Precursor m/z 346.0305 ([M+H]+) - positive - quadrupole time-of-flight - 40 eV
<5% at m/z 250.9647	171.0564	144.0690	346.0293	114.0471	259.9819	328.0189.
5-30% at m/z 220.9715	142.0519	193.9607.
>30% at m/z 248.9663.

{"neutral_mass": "345.0225", "formula": "C14H12BrN5O", "fragments": "248.9663 C10H6BrN2O+, 220.9715 C9H6BrN2+, 142.0519 C9H6N2+", "smiles": "Cn1cc(NC(=O)c2ccc(-n3cc(Br)cn3)cc2)cn1"}
